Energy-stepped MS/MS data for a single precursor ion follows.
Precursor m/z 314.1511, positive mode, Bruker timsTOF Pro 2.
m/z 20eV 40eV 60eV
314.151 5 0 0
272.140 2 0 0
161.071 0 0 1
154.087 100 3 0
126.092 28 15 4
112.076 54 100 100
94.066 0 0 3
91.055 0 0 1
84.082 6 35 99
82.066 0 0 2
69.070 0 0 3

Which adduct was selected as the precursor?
[M+H]+
Assigned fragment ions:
126.092 C7H12NO+; 112.076 C6H10NO+; 84.082 C5H10N+
Q: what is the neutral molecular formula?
C17H19N3O3
Any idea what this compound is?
1-{3-[3-(2,3-dihydro-1-benzofuran-5-yl)-1,2,4-oxadiazol-5-yl]piperidin-1-yl}ethan-1-one
Any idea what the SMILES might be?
CC(=O)N1CCCC(c2nc(-c3ccc4c(c3)CCO4)no2)C1
